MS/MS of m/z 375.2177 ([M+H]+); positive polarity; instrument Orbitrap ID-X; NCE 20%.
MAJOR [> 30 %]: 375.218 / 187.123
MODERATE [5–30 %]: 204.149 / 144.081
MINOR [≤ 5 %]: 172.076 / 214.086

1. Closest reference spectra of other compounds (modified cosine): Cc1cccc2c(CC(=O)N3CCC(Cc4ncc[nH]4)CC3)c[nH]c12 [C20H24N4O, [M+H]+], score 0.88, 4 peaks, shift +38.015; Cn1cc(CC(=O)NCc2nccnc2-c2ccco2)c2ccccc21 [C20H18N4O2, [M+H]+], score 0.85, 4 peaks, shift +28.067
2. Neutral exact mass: 374.2107
3. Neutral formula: C23H26N4O
4. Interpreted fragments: 204.149 C12H18N3+; 187.123 C12H15N2+; 172.076 C11H10NO+; 144.081 C10H10N+
5. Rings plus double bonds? 13
6. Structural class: Organoheterocyclic compounds / Indoles and derivatives
7. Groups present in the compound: amide, benzene ring, indole, imidazole
8. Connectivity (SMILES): CC(C)CC(NC(=O)Cc1cn(C)c2ccccc12)c1nc2ccccc2[nH]1
